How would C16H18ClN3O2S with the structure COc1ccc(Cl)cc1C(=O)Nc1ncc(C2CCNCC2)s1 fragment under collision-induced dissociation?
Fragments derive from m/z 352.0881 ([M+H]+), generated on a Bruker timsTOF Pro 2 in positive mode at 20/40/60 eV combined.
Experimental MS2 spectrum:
108.082 <7%>
111.001 <13%>
125.988 <17%>
153.983 <6%>
167.065 <3%>
169.006 <100%>
269.016 <2%>
352.089 <82%>
Ion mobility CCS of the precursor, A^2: 197.0
